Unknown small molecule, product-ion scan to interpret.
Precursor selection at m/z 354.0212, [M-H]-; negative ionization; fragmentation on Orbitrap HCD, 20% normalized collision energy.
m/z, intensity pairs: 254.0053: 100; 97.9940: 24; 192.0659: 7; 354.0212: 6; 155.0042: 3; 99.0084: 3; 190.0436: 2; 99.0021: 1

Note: [M-H]- assumed; M = 354.0212 + 1.0073 = 355.0285 Da.
We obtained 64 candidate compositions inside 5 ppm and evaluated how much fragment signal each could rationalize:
C10H11F2N3O7S -0.3 ppm, 100%
C8H13F4N3O4S2 +0.3 ppm, 100%
C14H12ClFN3O3P -1.1 ppm, 100%
C13H13N3O5S2 -3.3 ppm, 100%
Parsimony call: C13H13N3O5S2 (-3.3 ppm, RDBE 9) beats C10H11F2N3O7S, which covers the fragments equally but needs more heteroatom kinds.
Breaking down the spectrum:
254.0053 C9H8N3O2S2-, loss of C4H4O3
192.0659 C10H10NO3-, loss of C3H2N2O2S2
155.0042 C6H5NO2S-, loss of C7H7N2O3S
97.9940 C3H2N2S-, loss of C10H10NO5S
Identified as succinylsulfathiazole (C13H13N3O5S2); SMILES: O=C(O)CCC(=O)Nc1ccc(S(=O)(=O)Nc2nccs2)cc1
